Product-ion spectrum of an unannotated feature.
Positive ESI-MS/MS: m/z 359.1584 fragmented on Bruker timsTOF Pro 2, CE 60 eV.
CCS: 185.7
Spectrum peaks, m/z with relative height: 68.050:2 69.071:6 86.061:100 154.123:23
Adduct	[M+H]+
Formula	C17H21F3N2O3
Smiles	O=C(Nc1cccc(OC(F)(F)F)c1)C1COCCN1CC1CCC1
